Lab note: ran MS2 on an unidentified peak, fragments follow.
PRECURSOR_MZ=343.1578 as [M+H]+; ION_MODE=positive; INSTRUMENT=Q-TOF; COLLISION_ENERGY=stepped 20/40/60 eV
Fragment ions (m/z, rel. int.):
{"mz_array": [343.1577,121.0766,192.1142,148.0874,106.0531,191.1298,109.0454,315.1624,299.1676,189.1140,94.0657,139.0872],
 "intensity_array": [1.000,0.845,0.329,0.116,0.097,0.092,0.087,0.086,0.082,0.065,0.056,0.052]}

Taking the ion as [M+H]+, the neutral mass is 343.1578 - 1.0073 = 342.1505 Da.
Got 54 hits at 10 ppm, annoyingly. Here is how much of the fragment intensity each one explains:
C9H21F2N8O2P +3.5 ppm, 94%
C18H19FN4O2 +3.9 ppm, 100%
C21H18N4O +7.2 ppm, 91%
Top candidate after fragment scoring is C18H19FN4O2 at +3.9 ppm with RDBE 11.
Fragment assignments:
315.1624 C17H20FN4O+, loss of carbon monoxide (CO)
299.1676 C17H20FN4+, loss of CO2
189.1140 C10H13N4+, loss of C8H7FO2
148.0874 C8H10N3+, loss of C10H10FNO2
109.0454 C7H6F+, loss of C11H14N4O2; fluorobenzyl
Substructure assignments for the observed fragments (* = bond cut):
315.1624 *NCCN(C(=O)c1cc(N(C)C)ccn1)C(*)c1ccccc1F
109.0454 *C(*)c1ccccc1F
So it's c1c(N(C)C)ccnc1C(=O)N1CCNC(=O)C1c1ccccc1F, which fits C18H19FN4O2.
Mirror-image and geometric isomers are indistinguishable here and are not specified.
